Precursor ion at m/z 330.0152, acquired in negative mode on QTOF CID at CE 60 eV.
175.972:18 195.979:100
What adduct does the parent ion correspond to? [M-H]-
Enter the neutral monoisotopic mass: 331.0223
Predicted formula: C14H9ClF3NO3
Anyone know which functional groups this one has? carboxylic acid; benzene ring; pyridine; trifluoromethyl; aryl chloride
Resolved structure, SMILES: O=C(O)c1ccc(Cn2cc(C(F)(F)F)cc(Cl)c2=O)cc1
